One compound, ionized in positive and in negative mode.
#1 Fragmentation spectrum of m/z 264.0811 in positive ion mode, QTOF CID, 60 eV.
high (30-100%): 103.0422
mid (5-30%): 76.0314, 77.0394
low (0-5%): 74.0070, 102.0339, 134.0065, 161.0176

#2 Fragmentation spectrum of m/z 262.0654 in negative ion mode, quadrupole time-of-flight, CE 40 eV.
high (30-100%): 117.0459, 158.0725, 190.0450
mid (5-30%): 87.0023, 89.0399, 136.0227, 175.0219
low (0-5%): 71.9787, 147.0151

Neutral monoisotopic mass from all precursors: 263.0738 from 264.0811 as [M+H]+; 263.0727 from 262.0654 as [M-H]-.
FORMULA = C12H13N3O2S
FRAGMENTS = from the [M-H]- precursor, 190.0450 C9H8N3S-, 87.0023 C2H3N2S-
SMILES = CN(CCC(=O)O)c1nnc(-c2ccccc2)s1
